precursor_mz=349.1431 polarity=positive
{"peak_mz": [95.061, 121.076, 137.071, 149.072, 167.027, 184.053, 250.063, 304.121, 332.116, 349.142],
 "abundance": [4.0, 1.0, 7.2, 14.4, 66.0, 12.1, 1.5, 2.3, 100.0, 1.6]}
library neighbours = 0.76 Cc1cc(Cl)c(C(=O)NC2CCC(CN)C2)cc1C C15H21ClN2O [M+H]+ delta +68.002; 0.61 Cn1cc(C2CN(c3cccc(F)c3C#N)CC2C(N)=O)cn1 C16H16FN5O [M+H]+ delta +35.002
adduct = [M+H]+
formula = C17H21ClN4O2
smiles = Cc1cc(Cl)c(C(=O)NCC(Cc2cnn(C)c2)C(N)=O)cc1C
instrument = Bruker timsTOF Pro 2
collision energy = 20 eV
ccs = 183.8
